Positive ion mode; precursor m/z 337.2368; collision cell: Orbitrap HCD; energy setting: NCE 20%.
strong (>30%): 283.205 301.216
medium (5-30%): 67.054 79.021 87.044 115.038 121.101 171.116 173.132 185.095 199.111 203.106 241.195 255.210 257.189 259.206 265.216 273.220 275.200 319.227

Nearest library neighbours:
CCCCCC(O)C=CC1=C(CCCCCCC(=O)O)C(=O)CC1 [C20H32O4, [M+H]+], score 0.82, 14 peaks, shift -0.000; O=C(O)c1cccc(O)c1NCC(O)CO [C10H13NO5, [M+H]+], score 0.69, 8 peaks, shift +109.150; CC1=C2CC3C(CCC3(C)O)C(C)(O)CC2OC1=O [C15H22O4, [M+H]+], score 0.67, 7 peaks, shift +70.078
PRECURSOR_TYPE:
[M+H-H2O]+
Neutral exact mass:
354.2406
Anyone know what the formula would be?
C20H34O5
MS2 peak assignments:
301.216 C20H29O2+, 283.205 C20H27O+, 275.200 C18H27O2+, 265.216 C17H29O2+, 257.189 C18H25O+
Annotated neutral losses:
H4O2 (two waters) to 301.216
Structural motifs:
carboxylic acid; alcohol
Identify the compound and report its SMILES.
C(O)(C=CC1C(O)CC(O)C1CC=CCCCC(=O)O)CCCCC
Compound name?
(Z)-7-[(1R,3R,5S)-3,5-dihydroxy-2-[(E,3S)-3-hydroxyoct-1-enyl]cyclopentyl]hept-5-enoic acid
